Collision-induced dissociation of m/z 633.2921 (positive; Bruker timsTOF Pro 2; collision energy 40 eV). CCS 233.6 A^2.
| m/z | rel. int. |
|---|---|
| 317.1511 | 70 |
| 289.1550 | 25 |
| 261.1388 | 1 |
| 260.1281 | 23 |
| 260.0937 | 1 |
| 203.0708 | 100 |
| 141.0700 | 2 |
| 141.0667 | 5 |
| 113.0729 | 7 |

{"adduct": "[2M+H]+", "formula": "C17H20N2O4", "groups": "amide, lactam, methoxy, benzene ring, piperazine, furan", "smiles": "CC1CN(C(=O)c2oc3c(OC)cc(C)cc3c2C)CC(=O)N1"}
